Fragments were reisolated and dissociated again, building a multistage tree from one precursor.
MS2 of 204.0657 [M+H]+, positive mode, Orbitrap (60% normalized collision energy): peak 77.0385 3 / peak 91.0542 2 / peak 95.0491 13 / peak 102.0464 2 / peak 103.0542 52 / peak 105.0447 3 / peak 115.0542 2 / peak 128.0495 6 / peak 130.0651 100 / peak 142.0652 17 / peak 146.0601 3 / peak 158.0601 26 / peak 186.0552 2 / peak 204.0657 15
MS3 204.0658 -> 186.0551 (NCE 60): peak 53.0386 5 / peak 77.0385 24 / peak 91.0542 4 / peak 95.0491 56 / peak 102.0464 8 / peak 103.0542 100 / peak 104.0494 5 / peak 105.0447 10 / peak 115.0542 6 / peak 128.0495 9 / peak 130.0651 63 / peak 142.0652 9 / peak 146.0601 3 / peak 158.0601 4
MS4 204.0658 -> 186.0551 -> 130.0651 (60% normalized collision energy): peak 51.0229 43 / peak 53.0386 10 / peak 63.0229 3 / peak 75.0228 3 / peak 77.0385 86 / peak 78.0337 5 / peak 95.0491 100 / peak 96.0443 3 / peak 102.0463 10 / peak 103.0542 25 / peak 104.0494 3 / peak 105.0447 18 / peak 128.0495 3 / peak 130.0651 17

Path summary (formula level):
C11H10NO3+ -(H2O)-> C11H8NO2+ -(C2O2)-> C9H8N+
formula	C11H9NO3
smiles	Cc1cccc2c(=O)c(C(=O)O)c[nH]c12
name	4-hydroxy-8-methylquinoline-3-carboxylic acid
